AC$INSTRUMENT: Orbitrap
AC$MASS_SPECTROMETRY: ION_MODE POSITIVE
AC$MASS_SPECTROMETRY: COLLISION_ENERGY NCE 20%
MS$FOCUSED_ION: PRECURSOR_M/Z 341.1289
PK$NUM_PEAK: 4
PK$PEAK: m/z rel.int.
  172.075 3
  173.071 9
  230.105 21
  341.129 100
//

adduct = [M+H]+
neutral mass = 340.1223
formula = C19H17FN2O3
precursor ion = C19H18FN2O3+
fragments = 230.105 C13H14N2O2+; 173.071 C10H9N2O+
smiles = CC(Oc1ccccc1F)C(=O)NCc1cncc(-c2ccco2)c1
